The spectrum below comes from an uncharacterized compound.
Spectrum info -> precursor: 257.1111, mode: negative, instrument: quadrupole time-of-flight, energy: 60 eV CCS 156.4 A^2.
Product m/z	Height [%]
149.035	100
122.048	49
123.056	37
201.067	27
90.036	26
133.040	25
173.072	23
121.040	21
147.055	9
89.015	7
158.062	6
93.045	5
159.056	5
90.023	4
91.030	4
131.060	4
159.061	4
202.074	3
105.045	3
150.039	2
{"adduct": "[M-H]-", "neutral_mass": "258.1180", "precursor_ion": "C12H15F2N2O2-", "fragments": "201.067 C11H9N2O2-, 149.035 C7H5N2O2-, 133.040 C7H5N2O-, 123.056 C6H7N2O-, 122.048 C6H6N2O-", "formula": "C12H16F2N2O2", "smiles": "c1(O)nc(C)ccc1NC(=O)C(C)(C)CC(F)F", "name": "4,4-difluoro-N-(2-hydroxy-6-methylpyridin-3-yl)-2,2-dimethylbutanamide"}
